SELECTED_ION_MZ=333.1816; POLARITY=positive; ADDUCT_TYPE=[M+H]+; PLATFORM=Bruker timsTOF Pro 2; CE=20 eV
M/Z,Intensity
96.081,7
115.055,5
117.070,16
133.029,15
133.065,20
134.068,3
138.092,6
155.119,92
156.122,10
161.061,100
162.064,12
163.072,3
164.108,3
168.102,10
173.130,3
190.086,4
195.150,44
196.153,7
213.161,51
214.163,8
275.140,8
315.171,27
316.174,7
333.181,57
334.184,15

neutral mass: 332.1736
precursor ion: C18H25N2O4+
fragments: 315.171 C18H23N2O3+, 275.140 C15H19N2O3+, 168.102 C9H14NO2+, 161.061 C10H9O2+, 155.119 C8H15N2O+, 133.065 C9H9O+, 133.029 C8H5O2+, 117.070 C9H9+
neutral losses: H2O (water) to 315.171
formula: C18H24N2O4
rdbe: 8
groups: amide; alcohol; benzene ring; piperidine
smiles: CNC(=O)CC1(O)CCCN(C(=O)c2ccccc2OC2CC2)C1
